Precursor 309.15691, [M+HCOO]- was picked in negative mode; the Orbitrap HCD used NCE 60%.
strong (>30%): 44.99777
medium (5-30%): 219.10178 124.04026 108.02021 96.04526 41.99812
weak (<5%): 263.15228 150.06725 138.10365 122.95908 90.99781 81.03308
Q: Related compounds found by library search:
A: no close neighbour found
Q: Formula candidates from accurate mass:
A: C13H20N4O2 (+0.3 ppm), C13H28OS2 (+2.1 ppm), C8H21ClN8 (+3.5 ppm), C10H21FN4O3 (-4.0 ppm)
Q: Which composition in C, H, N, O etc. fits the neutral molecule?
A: C13H20N4O2
Q: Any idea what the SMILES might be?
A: CC(C)Cn1cc(NC(=O)C2CCNC(=O)C2)cn1
